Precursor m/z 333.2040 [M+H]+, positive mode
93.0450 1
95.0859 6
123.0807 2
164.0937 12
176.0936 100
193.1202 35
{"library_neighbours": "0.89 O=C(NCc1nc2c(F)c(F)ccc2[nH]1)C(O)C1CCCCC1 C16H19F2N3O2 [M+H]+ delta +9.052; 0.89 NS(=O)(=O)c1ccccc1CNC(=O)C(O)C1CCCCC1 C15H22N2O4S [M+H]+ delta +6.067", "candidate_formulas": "C13H25FN6O3 (-1.5 ppm), C16H24N6O2 (+2.0 ppm), C13H25F5N4 (-9.7 ppm); 27 CHNOPSFCl formulas within 10 ppm", "formula": "C16H24N6O2", "fragments": "193.1202 C8H13N6+, 176.0936 C8H10N5+, 164.0937 C7H10N5+, 95.0859 C7H11+", "groups": "amide; alcohol", "smiles": "CN(C)c1ccc2nnc(CNC(=O)CC3(O)CCCCC3)n2n1", "instrument": "Bruker timsTOF Pro 2", "collision_energy": "40 eV", "ccs": "182.0"}
